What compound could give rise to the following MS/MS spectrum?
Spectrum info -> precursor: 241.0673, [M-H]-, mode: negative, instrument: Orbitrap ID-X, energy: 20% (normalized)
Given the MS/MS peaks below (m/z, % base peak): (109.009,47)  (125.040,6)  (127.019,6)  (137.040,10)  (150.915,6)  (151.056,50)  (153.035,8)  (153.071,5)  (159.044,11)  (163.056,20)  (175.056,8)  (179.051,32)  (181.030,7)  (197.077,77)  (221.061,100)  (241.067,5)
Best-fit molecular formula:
C12H12F2O3
Q: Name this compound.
4-(2,4-difluorophenyl)oxane-4-carboxylic acid
Structure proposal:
O=C(O)C1(c2ccc(F)cc2F)CCOCC1
